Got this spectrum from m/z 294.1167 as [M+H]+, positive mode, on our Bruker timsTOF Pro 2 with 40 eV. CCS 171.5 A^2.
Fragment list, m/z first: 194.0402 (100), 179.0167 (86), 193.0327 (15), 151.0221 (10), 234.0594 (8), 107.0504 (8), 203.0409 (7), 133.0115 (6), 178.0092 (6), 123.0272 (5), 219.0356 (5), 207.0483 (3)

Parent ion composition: C15H20NO3S+. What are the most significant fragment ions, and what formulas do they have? 234.0594 C12H12NO2S+; 219.0356 C11H9NO2S+; 203.0409 C11H9NOS+; 107.0504 C7H7O+. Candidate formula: C15H19NO3S. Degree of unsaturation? 7. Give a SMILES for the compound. COc1ccc(-c2csc(COC(C)C)n2)cc1OC.
